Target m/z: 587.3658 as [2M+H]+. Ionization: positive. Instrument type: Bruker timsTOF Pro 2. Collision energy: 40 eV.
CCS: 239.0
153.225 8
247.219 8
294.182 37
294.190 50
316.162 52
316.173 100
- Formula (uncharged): C17H24FNO2
- PRECURSOR_FORMULA: C34H49F2N2O4+
- What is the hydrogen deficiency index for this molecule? 6
